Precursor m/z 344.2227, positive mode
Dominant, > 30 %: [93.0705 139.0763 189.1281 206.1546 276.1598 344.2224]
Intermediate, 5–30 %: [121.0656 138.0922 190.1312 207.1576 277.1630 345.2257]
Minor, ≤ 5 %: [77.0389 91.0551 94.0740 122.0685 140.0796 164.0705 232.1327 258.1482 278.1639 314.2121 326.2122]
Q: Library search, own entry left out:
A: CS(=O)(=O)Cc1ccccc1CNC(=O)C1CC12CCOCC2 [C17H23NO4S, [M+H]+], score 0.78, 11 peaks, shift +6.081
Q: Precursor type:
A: [M+H]+
Q: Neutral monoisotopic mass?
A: 343.2147
Q: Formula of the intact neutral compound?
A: C21H29NO3
Q: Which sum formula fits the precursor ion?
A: C21H30NO3+
Q: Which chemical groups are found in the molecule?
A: amide; benzene ring
Q: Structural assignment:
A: O=C(NCCc1ccc(OC2CCCC2)cc1)C1CC12CCOCC2
Q: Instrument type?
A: Bruker timsTOF Pro 2
Q: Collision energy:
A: 20 eV
Q: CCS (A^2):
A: 187.1
